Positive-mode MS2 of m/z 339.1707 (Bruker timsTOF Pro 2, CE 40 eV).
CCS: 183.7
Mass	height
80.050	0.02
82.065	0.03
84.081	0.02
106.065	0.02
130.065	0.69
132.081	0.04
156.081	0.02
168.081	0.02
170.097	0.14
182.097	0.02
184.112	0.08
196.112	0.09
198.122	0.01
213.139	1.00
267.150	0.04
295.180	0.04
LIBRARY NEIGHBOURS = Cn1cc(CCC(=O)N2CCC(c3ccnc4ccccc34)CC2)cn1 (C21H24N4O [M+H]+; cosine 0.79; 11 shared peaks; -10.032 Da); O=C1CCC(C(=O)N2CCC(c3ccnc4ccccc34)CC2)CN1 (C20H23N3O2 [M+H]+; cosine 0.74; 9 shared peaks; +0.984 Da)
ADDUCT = [M+H]+
NEUTRAL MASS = 338.1630
FORMULA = C20H22N2O3
FRAGMENTS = 213.139 C14H17N2+, 196.112 C14H14N+, 184.112 C13H14N+, 170.097 C12H12N+, 130.065 C9H8N+
GROUPS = carboxylic acid, amide, benzene ring, pyridine, piperidine
NAME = 1-[4-(quinolin-4-yl)piperidine-1-carbonyl]cyclobutane-1-carboxylic acid
SMILES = O=C(O)C1(C(=O)N2CCC(c3ccnc4ccccc34)CC2)CCC1
